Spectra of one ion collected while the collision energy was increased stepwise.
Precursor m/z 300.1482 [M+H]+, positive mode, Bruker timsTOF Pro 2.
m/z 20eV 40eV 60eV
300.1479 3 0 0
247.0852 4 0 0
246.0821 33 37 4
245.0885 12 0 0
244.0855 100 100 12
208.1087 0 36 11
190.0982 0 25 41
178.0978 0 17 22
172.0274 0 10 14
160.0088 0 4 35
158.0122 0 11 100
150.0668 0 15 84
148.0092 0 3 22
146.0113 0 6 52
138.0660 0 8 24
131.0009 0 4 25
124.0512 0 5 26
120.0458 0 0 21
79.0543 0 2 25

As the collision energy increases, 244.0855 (C10H15ClN3O2+) gives way to 158.0122 (C5H5ClN3O+) as the dominant ion.
FORMULA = C14H22ClN3O2
SMILES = CC(C)(C)n1ncc(N2CCCC(CO)C2)c(Cl)c1=O
